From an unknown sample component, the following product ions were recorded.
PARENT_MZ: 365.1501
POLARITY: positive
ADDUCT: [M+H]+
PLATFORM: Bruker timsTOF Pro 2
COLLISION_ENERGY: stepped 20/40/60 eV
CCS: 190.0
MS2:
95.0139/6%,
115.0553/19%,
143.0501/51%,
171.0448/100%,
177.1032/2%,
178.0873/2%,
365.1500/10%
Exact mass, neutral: 364.1423
Proposed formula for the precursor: C21H21N2O4+
For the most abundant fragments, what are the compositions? 171.0448 C11H7O2+, 143.0501 C10H7O+, 115.0553 C9H7+, 95.0139 C5H3O2+
Suggest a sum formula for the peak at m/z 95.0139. C5H3O2+
Which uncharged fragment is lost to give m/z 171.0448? C10H14N2O2
Best-fit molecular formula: C21H20N2O4
Anyone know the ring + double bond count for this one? 13
Detected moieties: amide; phenol; benzene ring; piperidine; furan
Give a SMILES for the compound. O=C(NC1CCN(C(=O)c2ccco2)CC1)c1cc(O)c2ccccc2c1
